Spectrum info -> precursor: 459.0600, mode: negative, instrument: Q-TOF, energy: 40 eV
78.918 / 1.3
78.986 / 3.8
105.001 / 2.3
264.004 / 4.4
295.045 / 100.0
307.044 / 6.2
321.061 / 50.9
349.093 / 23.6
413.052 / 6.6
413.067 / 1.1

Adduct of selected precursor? [M+HCOO]-. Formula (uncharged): C17H23BrN2O3S. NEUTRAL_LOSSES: CH2O2 (formic acid from the adduct) to 413.052. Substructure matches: amide; sulfone; tertiary amine; benzene ring; aryl bromide. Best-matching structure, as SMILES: O=C(CN1CCS(=O)(=O)CC1)NC1(c2ccc(Br)cc2)CCCC1.
